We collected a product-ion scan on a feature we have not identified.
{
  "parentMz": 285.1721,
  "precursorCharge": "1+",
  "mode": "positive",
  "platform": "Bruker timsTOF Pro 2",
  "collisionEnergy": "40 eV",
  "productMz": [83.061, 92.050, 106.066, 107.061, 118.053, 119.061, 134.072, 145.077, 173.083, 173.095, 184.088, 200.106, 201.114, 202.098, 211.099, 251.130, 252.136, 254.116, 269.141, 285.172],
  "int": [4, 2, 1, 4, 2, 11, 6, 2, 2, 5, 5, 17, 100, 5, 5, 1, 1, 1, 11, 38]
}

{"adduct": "[M+H]+", "formula": "C16H20N4O", "groups": "amide; benzene ring", "name": "N-[3-(3-cyclopropyl-1H-1,2,4-triazol-5-yl)phenyl]-2,2-dimethylpropanamide", "smiles": "CC(C)(C)C(=O)Nc1cccc(-c2nc(C3CC3)n[nH]2)c1"}
